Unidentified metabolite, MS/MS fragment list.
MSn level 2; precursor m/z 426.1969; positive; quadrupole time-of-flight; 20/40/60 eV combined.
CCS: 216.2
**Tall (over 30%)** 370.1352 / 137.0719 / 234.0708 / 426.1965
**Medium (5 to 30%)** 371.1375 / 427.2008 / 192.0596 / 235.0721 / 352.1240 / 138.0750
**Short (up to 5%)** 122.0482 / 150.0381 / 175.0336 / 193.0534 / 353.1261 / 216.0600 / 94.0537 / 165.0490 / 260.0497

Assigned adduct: [M+H]+. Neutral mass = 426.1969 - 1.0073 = 425.1896 Da.
Mass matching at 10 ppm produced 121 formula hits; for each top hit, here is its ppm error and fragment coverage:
C19H28FN5O3S -0.2 ppm, 91%
C20H32N3O3PS -1.4 ppm, 89%
C14H29ClFN9OS +1.9 ppm, 91%
C13H29FN9O2PS +2.3 ppm, 90%
C22H27N5O2S +2.5 ppm, 89%
Candidates C22H27N5O2S and C19H28FN5O3S explain the spectrum equally; C22H27N5O2S is correct (+2.5 ppm, RDBE 12).
Breaking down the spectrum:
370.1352 C18H20N5O2S+, loss of butene (C4H8)
352.1240 C18H18N5OS+, loss of C4H10O
234.0708 C11H12N3OS+, loss of C11H16N2O
192.0596 C9H10N3S+, loss of C13H18N2O2
137.0719 C7H9N2O+, loss of C15H19N3OS
Substructure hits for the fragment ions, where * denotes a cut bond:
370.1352 *n1nc(C(=O)Nc2nc(-c3ccc(NC(C)=O)cc3)cs2)cc1C(C)C
234.0708 *Nc1nc(-c2ccc(NC(C)=O)cc2)cs1
192.0596 *Nc1ccc(-c2csc(N*)n2)cc1
137.0719 *C(=O)c1cc(C(C)C)n(*)n1
Correct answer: CC(=O)Nc1ccc(-c2csc(NC(=O)c3cc(C(C)C)n(C(C)(C)C)n3)n2)cc1 with formula C22H27N5O2S
